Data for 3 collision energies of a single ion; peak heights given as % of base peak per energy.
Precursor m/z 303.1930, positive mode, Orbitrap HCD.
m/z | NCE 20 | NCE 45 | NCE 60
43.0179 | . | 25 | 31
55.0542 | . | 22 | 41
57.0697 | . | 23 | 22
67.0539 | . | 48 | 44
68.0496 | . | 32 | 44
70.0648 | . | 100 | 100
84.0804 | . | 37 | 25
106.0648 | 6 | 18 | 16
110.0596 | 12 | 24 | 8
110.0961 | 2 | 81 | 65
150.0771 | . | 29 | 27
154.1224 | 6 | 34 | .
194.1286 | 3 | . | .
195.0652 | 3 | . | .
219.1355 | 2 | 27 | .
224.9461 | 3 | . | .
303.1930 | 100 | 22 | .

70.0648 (C4H8N+) becomes the base peak at high energy, while 303.1930 (C15H23N6O+) holds that role at low energy.
1. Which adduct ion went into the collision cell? [M+H]+
2. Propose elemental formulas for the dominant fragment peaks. 219.1355 C10H15N6+, 154.1224 C9H16NO+, 150.0771 C6H8N5+, 110.0961 C7H12N+, 110.0596 C6H8NO+, 106.0648 C7H8N+, 84.0804 C5H10N+, 70.0648 C4H8N+
3. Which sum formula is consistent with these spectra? C15H22N6O
4. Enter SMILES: Cc1cc(NC2CCN(C3CCOCC3)C2)n2ncnc2n1
5. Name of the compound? N-{5-methyl-[1,2,4]triazolo[1,5-a]pyrimidin-7-yl}-1-(oxan-4-yl)pyrrolidin-3-amine
